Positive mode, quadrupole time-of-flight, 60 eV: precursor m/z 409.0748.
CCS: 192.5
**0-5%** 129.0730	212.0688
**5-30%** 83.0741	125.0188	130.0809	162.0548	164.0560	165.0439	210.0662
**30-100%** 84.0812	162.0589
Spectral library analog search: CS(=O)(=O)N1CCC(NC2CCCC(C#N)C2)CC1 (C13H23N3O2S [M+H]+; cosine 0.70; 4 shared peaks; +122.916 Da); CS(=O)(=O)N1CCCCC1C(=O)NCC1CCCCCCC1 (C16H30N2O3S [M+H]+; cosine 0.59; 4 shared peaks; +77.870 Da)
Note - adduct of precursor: [M+K]+
Elemental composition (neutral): C17H23ClN2O3S
Are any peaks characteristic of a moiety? 84.0812 = tetrahydropyridinium (piperidine type)
What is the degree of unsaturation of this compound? 7
Compound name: 2-[3-(4-chlorophenyl)pyrrolidine-1-carbonyl]-1-methanesulfonylpiperidine
Structure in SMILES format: CS(=O)(=O)N1CCCCC1C(=O)N1CCC(c2ccc(Cl)cc2)C1
